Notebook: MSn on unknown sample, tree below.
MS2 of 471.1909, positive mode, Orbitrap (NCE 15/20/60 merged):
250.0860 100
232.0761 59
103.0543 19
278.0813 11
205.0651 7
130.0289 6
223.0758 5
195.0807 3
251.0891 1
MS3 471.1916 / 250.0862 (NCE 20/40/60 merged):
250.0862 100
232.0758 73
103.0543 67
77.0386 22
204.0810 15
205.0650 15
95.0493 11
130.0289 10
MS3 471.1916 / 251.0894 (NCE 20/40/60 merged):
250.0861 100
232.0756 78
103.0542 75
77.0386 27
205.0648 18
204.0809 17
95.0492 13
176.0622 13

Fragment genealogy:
C28H27N2O5+, minus C12H15NO3 gives C16H12NO2+
Ion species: [M+H]+
What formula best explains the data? C28H26N2O5
Assigned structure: CCCCOC(=O)c1ccc(NC(=O)C(Cc2ccccc2)N2C(=O)c3ccccc3C2=O)cc1
